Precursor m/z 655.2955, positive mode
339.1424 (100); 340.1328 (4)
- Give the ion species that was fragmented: [2M+Na]+
- Which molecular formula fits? C16H20N4O3
- Assign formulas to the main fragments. 339.1424 C16H20N4NaO3+
- Instrument: Bruker timsTOF Pro 2
- Energy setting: 40 eV
- Collision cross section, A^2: 244.4
